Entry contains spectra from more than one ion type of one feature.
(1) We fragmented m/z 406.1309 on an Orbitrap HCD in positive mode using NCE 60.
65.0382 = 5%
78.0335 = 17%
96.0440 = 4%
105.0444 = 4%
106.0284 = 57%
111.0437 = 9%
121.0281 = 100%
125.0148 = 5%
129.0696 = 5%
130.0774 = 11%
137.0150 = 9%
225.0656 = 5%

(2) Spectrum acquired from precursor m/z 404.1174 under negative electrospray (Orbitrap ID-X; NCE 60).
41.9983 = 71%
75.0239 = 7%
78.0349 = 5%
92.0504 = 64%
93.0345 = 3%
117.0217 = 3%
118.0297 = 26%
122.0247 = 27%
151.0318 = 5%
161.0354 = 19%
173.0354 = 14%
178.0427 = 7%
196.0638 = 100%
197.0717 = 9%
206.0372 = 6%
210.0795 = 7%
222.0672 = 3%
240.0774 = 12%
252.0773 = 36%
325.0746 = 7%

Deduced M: 405.1236 from 406.1309 as [M+H]+; 405.1247 from 404.1174 as [M-H]-.
Which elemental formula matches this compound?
C23H20ClN3O2
Annotate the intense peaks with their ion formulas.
from the [M+H]+ precursor, 137.0150 C8H6Cl+, 130.0774 C10H10+, 129.0696 C10H9+, 106.0284 C6H4NO+, 78.0335 C5H4N+
Which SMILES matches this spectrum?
O=C(NCC1(c2ccc(Cl)cc2)CC1)c1ccc(NC(=O)c2ccncc2)cc1
